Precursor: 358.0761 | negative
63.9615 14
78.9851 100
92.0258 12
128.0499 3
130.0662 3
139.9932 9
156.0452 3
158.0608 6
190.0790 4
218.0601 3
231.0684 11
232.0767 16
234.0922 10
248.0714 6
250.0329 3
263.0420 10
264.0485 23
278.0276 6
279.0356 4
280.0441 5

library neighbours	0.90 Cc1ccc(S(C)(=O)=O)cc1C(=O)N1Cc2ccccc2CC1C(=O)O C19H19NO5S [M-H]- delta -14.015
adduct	[M-H]-
neutral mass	359.0827
candidate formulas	C12H16F3NO8 (+1.6 ppm), C18H17NO5S (+1.8 ppm), C9H22N5O4PS2 (-4.8 ppm), C14H10F5N5O (+7.9 ppm), C10H15F6NO6 (+8.4 ppm); 108 CHNOPSFCl formulas within 10 ppm
formula	C18H17NO5S
fragments	278.0276 C16H8NO2S-, 248.0714 C16H10NO2-, 234.0922 C16H12NO-, 232.0767 C16H10NO-, 158.0608 C10H8NO-, 139.9932 C6H4O2S-, 78.9851 CH3O2S-, 63.9615 O2S-
name	2-(3-methanesulfonylbenzoyl)-1,2,3,4-tetrahydroisoquinoline-3-carboxylic acid
smiles	CS(=O)(=O)c1cccc(C(=O)N2Cc3ccccc3CC2C(=O)O)c1
instrument	Bruker timsTOF Pro 2
collision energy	60 eV
ccs	181.3
